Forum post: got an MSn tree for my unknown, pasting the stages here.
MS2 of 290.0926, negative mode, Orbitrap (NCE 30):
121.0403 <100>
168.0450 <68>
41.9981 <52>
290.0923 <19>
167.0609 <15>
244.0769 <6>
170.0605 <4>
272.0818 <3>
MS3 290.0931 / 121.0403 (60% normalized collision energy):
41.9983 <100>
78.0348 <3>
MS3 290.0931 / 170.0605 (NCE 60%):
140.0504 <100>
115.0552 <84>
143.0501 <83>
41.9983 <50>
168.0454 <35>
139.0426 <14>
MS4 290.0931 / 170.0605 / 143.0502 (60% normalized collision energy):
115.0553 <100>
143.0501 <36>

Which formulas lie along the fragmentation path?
C17H12N3O2-, minus C11H7NO gives C6H5N2O-
C17H12N3O2-, minus C6H4N2O gives C11H8NO-, minus CHN gives C10H7O-
1. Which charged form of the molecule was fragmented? [M-H]-
2. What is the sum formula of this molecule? C17H13N3O2
3. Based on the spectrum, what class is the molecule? Naphthalenes / Naphthols and derivatives
4. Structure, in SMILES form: O=C(NN=Cc1c(O)ccc2ccccc12)c1ccncc1
